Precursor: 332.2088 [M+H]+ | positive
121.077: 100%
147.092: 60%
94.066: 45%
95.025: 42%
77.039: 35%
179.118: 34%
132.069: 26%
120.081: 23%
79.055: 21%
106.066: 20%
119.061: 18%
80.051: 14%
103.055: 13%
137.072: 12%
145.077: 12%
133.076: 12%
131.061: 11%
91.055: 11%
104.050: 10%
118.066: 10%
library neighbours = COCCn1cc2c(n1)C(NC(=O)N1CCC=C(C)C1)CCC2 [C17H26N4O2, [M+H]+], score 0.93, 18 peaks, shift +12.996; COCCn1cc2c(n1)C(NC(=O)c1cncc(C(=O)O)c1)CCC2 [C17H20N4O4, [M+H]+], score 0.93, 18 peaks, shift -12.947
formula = C17H25N5O2
rdbe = 8
groups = amide; methoxy; imidazole; pyrazole
smiles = COCCn1cc2c(n1)C(NC(=O)c1cn(C(C)C)cn1)CCC2
instrument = Bruker timsTOF Pro 2
collision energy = 60 eV
ccs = 184.2
